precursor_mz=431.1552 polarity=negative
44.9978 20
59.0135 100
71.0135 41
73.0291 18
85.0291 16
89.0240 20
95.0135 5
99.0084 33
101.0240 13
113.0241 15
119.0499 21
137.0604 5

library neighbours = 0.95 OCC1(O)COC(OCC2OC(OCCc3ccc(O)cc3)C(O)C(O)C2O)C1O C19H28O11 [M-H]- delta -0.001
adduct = [M-H]-
neutral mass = 432.1632
formula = C19H28O11
precursor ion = C19H27O11-
fragments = 119.0499 C8H7O-; 99.0084 C4H3O3-; 89.0240 C3H5O3-; 71.0135 C3H3O2-; 59.0135 C2H3O2-
class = Organic oxygen compounds > Organooxygen compounds > Carbohydrates and carbohydrate conjugates
np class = Shikimates and Phenylpropanoids; Phenylethanoids (C6-C2); Phenylethanoids
name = Darendoside A
smiles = OCC1OC(OCCc2ccc(O)cc2)C(OC2OCC(O)(CO)C2O)C(O)C1O
instrument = Orbitrap ID-X
collision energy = 60% (normalized)
